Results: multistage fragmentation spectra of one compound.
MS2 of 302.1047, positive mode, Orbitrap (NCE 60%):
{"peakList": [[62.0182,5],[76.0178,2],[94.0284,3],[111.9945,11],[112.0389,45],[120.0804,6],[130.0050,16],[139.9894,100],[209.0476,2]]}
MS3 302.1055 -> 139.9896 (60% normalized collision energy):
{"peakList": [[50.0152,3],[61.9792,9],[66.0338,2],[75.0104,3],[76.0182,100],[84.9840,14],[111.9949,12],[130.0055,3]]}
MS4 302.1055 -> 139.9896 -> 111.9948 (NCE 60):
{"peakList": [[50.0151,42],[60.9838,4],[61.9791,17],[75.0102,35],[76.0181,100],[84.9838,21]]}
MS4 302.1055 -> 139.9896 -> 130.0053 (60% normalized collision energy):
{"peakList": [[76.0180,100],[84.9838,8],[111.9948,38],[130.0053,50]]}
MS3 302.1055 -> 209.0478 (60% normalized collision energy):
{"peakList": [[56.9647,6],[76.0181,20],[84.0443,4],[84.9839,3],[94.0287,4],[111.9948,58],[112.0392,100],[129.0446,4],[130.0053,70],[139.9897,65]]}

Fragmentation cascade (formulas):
C16H17ClN3O+ -(C10H14N2)-> C6H3ClNO+ -(CO)-> C5H3ClN+
C16H17ClN3O+ -(C6H7N)-> C10H10ClN2O+
How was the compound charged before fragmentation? [M+H]+
Suggest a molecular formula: C16H16ClN3O
SMILES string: O=C(c1cccnc1Cl)N1CCN(c2ccccc2)CC1
State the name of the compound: 1-(2-CHLORONICOTINOYL)-4-PHENYLPIPERAZINE
